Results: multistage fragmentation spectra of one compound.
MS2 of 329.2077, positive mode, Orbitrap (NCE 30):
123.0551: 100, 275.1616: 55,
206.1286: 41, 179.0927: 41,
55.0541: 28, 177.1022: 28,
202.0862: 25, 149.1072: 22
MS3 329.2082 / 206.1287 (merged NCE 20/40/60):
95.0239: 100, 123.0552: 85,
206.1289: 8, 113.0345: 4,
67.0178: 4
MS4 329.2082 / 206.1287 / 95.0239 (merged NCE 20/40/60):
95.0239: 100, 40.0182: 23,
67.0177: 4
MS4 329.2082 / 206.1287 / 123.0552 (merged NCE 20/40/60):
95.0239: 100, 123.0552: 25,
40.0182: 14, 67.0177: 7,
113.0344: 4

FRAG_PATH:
C17H25N6O+, minus C6H9N3 gives C11H16N3O+, minus C7H13N gives C4H3N2O+
C17H25N6O+, minus C6H9N3 gives C11H16N3O+, minus C5H9N gives C6H7N2O+
Precursor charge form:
[M+H]+
Which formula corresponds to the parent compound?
C17H24N6O
Structural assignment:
CCn1nccc1C(=O)N1CCCCC1c1nncn1CC1CC1
Give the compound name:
2-[4-(CYCLOPROPYLMETHYL)-4H-1,2,4-TRIAZOL-3-YL]-1-(1-ETHYL-1H-PYRAZOLE-5-CARBONYL)PIPERIDINE
